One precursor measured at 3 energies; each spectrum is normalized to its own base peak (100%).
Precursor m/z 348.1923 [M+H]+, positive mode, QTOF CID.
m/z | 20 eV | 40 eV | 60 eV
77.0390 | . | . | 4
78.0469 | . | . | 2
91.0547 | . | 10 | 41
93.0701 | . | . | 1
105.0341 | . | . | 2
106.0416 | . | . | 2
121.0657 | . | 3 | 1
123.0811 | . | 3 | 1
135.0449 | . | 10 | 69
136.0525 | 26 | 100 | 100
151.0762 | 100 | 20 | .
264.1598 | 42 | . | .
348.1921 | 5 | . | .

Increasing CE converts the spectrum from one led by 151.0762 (C9H11O2+) to one led by 136.0525 (C6H6N3O+).
- Fragmentation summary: 264.1598 C15H22NO3+, 151.0762 C9H11O2+, 136.0525 C6H6N3O+, 135.0449 C8H7O2+, 91.0547 C7H7+
- Empirical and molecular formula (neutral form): C18H25N3O4
- Inferred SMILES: COc1cccc(CNC(c2nc(C)no2)C2CCOCC2)c1OC
- Compound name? [(2,3-dimethoxyphenyl)methyl][(3-methyl-1,2,4-oxadiazol-5-yl)(oxan-4-yl)methyl]amine
